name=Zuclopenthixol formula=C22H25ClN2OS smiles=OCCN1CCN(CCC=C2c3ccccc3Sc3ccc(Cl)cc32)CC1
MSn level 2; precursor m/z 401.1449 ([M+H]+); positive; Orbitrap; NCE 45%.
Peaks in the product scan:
82.0651 20 C5H8N+
97.0761 71 C5H9N2+
100.0757 100 C5H10NO+
128.0945 55 C6H12N2O+
139.1231 66 C8H15N2+
221.0421 27 C15H9S+
231.0030 100 C13H8ClS+
235.0577 37 C16H11S+
236.0654 49 C16H12S+
238.0544 27 C16H11Cl+
271.0342 86 C16H12ClS+
273.0498 23 C16H14ClS+
